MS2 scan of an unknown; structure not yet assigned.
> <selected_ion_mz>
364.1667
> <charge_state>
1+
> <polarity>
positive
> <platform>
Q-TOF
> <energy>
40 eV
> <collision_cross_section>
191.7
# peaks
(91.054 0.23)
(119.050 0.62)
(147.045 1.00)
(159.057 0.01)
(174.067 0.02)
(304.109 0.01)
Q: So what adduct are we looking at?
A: [M+H]+
Q: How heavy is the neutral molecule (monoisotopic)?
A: 363.1583
Q: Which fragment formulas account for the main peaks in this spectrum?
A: 147.045 C9H7O2+, 119.050 C8H7O+, 91.054 C7H7+
Q: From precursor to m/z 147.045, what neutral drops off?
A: C12H15N3O
Q: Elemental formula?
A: C21H21N3O3
Q: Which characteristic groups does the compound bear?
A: amide; benzene ring; pyrimidine
Q: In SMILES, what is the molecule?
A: CC(C)N(Cc1nc2ccccc2c(=O)[nH]1)C(=O)c1ccc2c(c1)COC2
